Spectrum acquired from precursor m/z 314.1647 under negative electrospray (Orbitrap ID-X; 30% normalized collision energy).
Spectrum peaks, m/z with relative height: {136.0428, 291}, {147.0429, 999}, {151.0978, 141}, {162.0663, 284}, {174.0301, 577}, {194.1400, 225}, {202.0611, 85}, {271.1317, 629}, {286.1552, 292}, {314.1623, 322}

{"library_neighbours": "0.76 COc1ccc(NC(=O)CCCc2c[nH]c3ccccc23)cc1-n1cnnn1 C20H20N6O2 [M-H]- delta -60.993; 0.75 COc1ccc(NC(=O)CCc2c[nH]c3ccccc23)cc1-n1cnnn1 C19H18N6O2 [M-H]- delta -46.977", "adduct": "[M-H]-", "neutral_mass": "315.1729", "candidate_formulas": "C10H23F2N5O4 (+0.5 ppm), C15H26ClN3O2 (+2.0 ppm), C14H26N3O3P (+2.5 ppm), C13H25N5O2S (-2.9 ppm), C13H22F5N3 (-4.5 ppm); 13 CHNOPSFCl formulas within 5 ppm", "formula": "C13H25N5O2S", "fragments": "194.1400 C9H16N5-, 151.0978 C7H11N4-, 136.0428 C4H10NO2S-", "smiles": "CCCCS(=O)(=O)NCCNc1cc(NCC)nc(C)n1"}
